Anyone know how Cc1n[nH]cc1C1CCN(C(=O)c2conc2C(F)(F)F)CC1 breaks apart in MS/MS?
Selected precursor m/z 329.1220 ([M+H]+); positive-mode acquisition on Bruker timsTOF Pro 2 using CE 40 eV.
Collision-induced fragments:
163.9961 100 "C5HF3NO2+"
84.0818 65 "C5H10N+"
193.0231 16 "C6H4F3N2O2+"
247.0698 11 "C10H10F3N2O2+"
83.0611 10 "C4H7N2+"
173.0163 9 "C6H3F2N2O2+"
166.1347 8 "C9H16N3+"
121.0772 7
CCS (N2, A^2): 177.7
